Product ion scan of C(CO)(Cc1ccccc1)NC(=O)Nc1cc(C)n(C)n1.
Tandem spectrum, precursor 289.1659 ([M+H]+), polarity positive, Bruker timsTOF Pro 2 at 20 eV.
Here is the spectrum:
**S, over 30%** 112.087 [C5H10N3+] 117.070 [C9H9+] 138.067 [C6H8N3O+] 152.108 [C9H14NO+] 289.167 [C15H21N4O2+]
**M, 5 to 30%** 91.054 [C7H7+] 156.077
